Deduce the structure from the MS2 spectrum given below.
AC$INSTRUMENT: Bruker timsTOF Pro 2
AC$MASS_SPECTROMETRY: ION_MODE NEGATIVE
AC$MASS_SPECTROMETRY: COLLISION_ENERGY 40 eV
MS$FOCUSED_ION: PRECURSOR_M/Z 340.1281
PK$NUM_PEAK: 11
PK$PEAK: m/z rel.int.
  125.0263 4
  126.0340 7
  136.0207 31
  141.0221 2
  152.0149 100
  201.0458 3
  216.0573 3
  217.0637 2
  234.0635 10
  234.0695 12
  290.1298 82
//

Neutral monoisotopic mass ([M-H]-): 340.1281 + 1.0073 = 341.1354 Da
Taking C16H18F3N3O2 from the 57 candidates at 10 ppm (+0.8 ppm error, RDBE 8).
Key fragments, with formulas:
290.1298 C15H17FN3O2-, loss of CF2
234.0695 C11H9FN3O2-, loss of C5H8F2
216.0573 C11H7FN3O-, loss of C5H10F2O
152.0149 C7H3FNO2-, loss of C9H14F2N2
136.0207 C7H3FNO-, loss of C9H14F2N2O
Fragment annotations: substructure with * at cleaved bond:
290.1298 *Oc1cc(F)ccc1NC(=O)c1cc(C)n(C(C)CC)n1
234.0695 *Oc1cc(F)ccc1NC(=O)c1cc(C)n(*)n1
216.0573 *c1cc(F)ccc1NC(=O)c1cc(C)n(*)n1
152.0149 *Oc1cc(F)ccc1NC(*)=O
ID: CCC(C)n1nc(C(=O)Nc2ccc(F)cc2OC(F)F)cc1C  FORMULA: C16H18F3N3O2
Positional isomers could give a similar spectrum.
